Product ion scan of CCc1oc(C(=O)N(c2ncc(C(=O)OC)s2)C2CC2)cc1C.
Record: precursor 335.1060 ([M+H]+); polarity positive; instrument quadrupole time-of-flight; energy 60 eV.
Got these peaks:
137.060 : 100%, 81.070 : 32%, 79.054 : 29%, 77.039 : 10%, 122.037 : 9%, 94.041 : 9%, 66.046 : 6%
